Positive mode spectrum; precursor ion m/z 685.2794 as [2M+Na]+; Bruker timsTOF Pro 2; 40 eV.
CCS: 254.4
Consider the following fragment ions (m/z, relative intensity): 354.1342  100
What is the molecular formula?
C16H18FN5O2
